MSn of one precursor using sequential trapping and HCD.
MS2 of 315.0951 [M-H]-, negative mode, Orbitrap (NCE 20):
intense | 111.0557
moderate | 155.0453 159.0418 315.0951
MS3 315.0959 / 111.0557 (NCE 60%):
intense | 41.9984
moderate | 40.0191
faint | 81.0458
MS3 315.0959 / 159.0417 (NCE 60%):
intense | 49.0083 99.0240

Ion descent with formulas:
C14H14F3N2O3-, minus C9H7F3O2 gives C5H7N2O-
C14H14F3N2O3-, minus C6H8N2O3 gives C8H6F3-
formula: C14H15F3N2O3
smiles: O=C(O)CC1C(=O)NCCN1Cc1ccccc1C(F)(F)F
